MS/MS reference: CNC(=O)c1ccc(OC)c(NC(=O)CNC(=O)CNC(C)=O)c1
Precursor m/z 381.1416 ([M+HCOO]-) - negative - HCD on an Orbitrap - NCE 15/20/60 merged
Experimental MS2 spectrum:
{58.0294, 8.0} (C2H4NO-);
{155.0457, 29.2} (C6H7N2O3-);
{164.0587, 15.3} (C8H8N2O2-);
{177.0665, 9.3} (C9H9N2O2-);
{191.0458, 33.7} (C9H7N2O3-);
{204.0773, 8.1} (C10H10N3O2-);
{236.1035, 3.9} (C11H14N3O3-);
{335.1357, 100.0} (C15H19N4O5-)
